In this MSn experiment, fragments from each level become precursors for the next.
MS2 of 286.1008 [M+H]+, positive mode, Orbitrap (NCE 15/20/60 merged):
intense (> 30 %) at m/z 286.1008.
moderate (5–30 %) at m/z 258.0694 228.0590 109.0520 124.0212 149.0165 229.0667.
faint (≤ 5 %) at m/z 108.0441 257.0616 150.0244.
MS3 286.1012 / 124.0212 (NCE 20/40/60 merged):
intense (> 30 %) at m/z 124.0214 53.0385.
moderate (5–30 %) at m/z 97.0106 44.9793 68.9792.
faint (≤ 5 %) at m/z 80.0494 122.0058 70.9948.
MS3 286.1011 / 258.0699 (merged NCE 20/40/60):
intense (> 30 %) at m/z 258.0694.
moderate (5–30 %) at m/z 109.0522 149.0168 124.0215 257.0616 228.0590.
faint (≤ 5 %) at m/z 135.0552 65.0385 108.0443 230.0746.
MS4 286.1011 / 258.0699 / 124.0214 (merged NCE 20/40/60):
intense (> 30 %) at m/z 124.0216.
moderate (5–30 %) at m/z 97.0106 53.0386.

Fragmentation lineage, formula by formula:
C15H16N3OS+, minus C2H4 gives C13H12N3OS+
Best-fit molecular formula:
C15H15N3OS
Canonical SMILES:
Cc1cc2c(Nc3ccc(OCC)cc3)ncnc2s1
